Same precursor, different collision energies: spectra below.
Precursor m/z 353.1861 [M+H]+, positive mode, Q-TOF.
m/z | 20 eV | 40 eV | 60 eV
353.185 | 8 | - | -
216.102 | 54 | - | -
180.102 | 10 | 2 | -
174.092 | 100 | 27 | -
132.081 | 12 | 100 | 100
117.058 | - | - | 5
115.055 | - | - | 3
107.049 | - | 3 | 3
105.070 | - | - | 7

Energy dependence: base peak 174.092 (C11H12NO+) at low CE -> 132.081 (C9H10N+) at high CE.
For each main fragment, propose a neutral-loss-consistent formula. 216.102 C13H14NO2+; 174.092 C11H12NO+; 132.081 C9H10N+. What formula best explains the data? C21H24N2O3. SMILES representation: CC(=O)N1CCc2ccccc2C1CC(=O)N(C)Cc1cccc(O)c1.
